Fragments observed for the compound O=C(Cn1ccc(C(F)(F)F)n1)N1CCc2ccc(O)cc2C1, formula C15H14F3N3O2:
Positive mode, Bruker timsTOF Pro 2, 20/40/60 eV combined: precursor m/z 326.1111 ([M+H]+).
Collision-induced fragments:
326.1123	999	C15H15F3N3O2+
149.0327	379	C5H4F3N2+
148.0763	311	C9H10NO+
133.0622	301
105.0704	200	C8H9+
121.0653	169	C8H9O+
162.0919	163	C10H12NO+
150.0917	140	C9H12NO+
146.0610	111
172.0760	82	C11H10NO+
103.0548	75	C8H7+
101.0203	65
CCS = 176.2
